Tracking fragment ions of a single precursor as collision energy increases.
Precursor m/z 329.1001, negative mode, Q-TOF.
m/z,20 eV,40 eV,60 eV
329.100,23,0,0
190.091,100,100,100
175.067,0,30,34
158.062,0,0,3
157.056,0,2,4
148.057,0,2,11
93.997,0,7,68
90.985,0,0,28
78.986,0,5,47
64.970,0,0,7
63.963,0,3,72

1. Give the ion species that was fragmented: [M-H]-
2. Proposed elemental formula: C14H22N2O3S2
3. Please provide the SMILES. CC1CCC(NS(=O)(=O)CC(=O)NCc2cccs2)CC1
